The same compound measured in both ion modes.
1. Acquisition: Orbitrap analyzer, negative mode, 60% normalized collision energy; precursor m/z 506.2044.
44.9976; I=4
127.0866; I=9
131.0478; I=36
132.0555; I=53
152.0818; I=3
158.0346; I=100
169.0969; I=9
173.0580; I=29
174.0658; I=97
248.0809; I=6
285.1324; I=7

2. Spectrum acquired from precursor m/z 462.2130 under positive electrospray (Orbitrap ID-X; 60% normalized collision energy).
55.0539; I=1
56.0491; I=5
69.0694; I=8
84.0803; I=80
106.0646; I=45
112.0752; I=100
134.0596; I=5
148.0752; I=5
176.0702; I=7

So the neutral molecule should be 461.2062 from 506.2044 as [M+HCOO]-, 461.2057 from 462.2130 as [M+H]+.
Suggest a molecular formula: C25H27N5O4. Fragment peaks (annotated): from the [M+H]+ precursor, 176.0702 C10H10NO2+, 112.0752 C6H10NO+, 106.0646 C7H8N+, 84.0803 C5H10N+, 69.0694 C5H9+. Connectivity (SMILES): CC(=O)Nc1ccc(CC(=O)N2CCCC(c3nc(-c4ccc(NC(C)=O)cc4)no3)C2)cc1. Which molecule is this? N-[4-(5-{1-[2-(4-ACETAMIDOPHENYL)ACETYL]PIPERIDIN-3-YL}-1,2,4-OXADIAZOL-3-YL)PHENYL]ACETAMIDE.
